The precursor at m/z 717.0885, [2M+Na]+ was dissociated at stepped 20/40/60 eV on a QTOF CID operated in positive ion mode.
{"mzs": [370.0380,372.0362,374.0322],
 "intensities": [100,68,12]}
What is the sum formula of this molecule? C15H16Cl2FNO3
